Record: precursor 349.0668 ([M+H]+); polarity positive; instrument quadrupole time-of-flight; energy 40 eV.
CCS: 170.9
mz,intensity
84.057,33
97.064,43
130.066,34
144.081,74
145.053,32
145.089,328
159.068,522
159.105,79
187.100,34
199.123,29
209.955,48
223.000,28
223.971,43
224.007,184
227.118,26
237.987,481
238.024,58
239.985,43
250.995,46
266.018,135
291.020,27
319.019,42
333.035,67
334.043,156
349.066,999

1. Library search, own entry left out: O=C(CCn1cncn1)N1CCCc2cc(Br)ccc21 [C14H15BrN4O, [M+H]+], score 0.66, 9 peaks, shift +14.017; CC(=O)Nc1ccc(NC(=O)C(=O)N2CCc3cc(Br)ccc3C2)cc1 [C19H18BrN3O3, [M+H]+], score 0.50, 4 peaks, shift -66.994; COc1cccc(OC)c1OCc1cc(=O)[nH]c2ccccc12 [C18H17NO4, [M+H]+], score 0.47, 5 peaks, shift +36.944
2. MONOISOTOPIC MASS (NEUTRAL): 348.0586
3. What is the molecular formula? C15H17BrN4O
4. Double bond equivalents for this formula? 9
5. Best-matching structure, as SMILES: Cn1nncc1C(=O)N1CCC(C)(C)c2ccc(Br)cc21
